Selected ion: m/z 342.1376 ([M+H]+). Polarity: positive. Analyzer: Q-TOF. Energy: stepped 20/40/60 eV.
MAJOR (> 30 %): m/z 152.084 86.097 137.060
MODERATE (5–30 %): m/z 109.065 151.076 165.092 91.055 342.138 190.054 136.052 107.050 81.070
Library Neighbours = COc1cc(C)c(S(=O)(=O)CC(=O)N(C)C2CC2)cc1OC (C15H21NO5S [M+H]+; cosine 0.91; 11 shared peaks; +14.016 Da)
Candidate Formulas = C9H23N7O3S2 (-0.2 ppm), C16H23NO5S (+1.8 ppm), C12H17ClFN9 (+7.0 ppm), C12H25ClN3O4P (+9.4 ppm); 53 CHNOPSFCl formulas within 10 ppm
Formula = C16H23NO5S
Rdbe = 6
Smiles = CCN(C(=O)CS(=O)(=O)c1cc(OC)c(OC)cc1C)C1CC1
